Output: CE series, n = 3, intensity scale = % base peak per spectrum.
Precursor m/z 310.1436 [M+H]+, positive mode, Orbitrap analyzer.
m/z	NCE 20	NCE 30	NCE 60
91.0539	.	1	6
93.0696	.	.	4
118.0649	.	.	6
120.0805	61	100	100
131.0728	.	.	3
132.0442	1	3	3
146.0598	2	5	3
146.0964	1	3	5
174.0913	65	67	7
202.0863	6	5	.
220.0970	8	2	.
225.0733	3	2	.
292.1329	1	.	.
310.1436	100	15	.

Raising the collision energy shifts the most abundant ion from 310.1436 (C19H20NO3+) to 120.0805 (C8H10N+).
fragments	174.0913 C11H12NO+; 120.0805 C8H10N+
formula	C19H19NO3
smiles	Cc1ccc(OC(=O)C2CC(=O)N(c3ccc(C)cc3)C2)cc1
